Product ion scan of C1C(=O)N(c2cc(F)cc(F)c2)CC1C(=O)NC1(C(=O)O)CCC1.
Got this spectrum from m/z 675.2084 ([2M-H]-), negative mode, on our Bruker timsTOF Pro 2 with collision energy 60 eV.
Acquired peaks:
Mass,RA
164.0715,1.00
208.0612,0.99
128.0316,0.75
152.0709,0.62
196.0621,0.49
114.0554,0.36
337.1004,0.30
136.0395,0.28
98.0237,0.21
124.0396,0.21
138.0924,0.07
